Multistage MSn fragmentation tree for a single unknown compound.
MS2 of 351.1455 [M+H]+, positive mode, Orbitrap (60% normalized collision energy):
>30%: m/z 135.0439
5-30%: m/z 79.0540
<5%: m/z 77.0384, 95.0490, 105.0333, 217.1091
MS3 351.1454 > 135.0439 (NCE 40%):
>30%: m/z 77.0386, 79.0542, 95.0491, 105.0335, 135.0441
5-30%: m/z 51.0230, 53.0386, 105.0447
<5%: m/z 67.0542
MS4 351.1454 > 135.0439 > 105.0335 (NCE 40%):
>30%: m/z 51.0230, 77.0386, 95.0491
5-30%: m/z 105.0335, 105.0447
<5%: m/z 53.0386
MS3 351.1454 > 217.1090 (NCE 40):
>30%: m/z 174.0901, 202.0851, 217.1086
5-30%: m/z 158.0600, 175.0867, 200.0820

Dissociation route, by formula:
C19H19N4O3+ -(C11H12N4O)-> C8H7O2+ -(CH2O)-> C7H5O+
C19H19N4O3+ -(C8H6O2)-> C11H13N4O+
- Give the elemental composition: C19H18N4O3
- Canonical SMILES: COc1cccc(-c2cc(NCc3ccc4c(c3)OCO4)nc(N)n2)c1
